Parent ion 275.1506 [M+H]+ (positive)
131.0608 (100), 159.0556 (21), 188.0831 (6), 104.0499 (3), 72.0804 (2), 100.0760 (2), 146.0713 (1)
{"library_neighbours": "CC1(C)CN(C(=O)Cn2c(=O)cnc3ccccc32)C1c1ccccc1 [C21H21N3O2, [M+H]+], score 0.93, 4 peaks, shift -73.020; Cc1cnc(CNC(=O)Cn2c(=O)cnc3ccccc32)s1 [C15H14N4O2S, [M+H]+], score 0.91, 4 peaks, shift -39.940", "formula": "C14H18N4O2", "fragments": "188.0831 C10H10N3O+; 159.0556 C9H7N2O+; 131.0608 C8H7N2+", "groups": "amide, pyridine", "smiles": "CC(C)(CNC(=O)Cc1c[nH]c2ncccc12)C(N)=O", "instrument": "Bruker timsTOF Pro 2", "collision_energy": "40 eV", "ccs": "171.0"}
